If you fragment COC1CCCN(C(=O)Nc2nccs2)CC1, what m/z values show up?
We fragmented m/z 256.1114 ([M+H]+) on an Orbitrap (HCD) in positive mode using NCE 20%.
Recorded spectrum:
130.1226 (100, C7H16NO+), 126.9959 (27, C4H3N2OS+), 98.0964 (16, C6H12N+), 156.1018 (8, C8H14NO2+), 256.1114 (4, C11H18N3O2S+), 102.0549 (3)
